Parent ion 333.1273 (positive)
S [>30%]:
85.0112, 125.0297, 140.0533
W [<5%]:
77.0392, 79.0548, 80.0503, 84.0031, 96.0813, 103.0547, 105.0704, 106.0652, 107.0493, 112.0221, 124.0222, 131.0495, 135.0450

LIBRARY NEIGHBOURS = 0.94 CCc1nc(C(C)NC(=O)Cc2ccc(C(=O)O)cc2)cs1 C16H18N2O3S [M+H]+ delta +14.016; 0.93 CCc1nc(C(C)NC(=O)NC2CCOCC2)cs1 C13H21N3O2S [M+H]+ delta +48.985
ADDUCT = [M+H]+
NEUTRAL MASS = 332.1195
CANDIDATE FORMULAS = C17H20N2O3S (+1.7 ppm), C14H18F2N2O5 (+5.0 ppm), C9H16F4N6O3 (-6.0 ppm), C10H17FN8O2S (+6.3 ppm); 73 CHNOPSFCl formulas within 10 ppm
FORMULA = C17H20N2O3S
PRECURSOR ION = C17H21N2O3S+
DIAGNOSTIC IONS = 77.0392 = phenyl
SMILES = CCc1nc(C(C)NC(=O)CCc2ccc(C(=O)O)cc2)cs1
INSTRUMENT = Bruker timsTOF Pro 2
COLLISION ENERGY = 60 eV
CCS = 170.0
